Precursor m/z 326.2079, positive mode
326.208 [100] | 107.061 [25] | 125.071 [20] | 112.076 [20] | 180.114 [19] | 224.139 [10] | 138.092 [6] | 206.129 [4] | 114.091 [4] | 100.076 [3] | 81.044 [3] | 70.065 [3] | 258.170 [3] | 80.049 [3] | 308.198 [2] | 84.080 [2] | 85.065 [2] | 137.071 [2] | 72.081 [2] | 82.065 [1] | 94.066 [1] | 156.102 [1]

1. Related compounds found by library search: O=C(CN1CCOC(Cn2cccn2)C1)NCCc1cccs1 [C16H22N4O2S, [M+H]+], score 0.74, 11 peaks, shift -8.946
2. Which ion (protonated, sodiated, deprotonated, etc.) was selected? [M+H]+
3. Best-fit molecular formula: C16H27N3O4
4. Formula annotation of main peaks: 125.071 C6H9N2O+, 112.076 C6H10NO+, 107.061 C6H7N2+
5. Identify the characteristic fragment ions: 100.076 = methylene-morpholinium
6. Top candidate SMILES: OC(COCC1CCCO1)CN1CCOC(Cn2cccn2)C1
7. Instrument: Bruker timsTOF Pro 2
8. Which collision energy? 20/40/60 eV combined
9. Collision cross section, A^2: 172.0
